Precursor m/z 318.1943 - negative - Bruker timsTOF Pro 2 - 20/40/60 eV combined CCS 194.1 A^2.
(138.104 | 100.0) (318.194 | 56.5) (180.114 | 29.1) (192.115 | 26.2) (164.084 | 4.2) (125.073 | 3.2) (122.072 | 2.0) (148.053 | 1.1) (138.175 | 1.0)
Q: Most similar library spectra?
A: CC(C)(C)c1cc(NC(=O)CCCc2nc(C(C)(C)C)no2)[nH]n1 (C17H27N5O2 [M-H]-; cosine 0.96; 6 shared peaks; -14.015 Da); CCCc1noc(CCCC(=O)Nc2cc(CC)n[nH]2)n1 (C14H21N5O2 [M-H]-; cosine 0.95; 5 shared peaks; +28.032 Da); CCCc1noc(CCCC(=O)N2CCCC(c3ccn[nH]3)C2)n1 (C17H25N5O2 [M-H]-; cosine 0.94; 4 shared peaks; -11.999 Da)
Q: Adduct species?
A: [M-H]-
Q: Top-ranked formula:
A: C16H25N5O2
Q: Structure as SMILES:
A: C(CCc1nc(CCC)no1)C(=O)Nc1cc(C(C)(C)C)n[nH]1
